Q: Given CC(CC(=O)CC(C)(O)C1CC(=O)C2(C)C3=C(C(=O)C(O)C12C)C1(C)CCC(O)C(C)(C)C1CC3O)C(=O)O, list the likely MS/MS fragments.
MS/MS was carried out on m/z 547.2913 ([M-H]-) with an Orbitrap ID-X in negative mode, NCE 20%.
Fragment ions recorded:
129.0550:100 399.2170:4 417.2273:5 529.2802:7
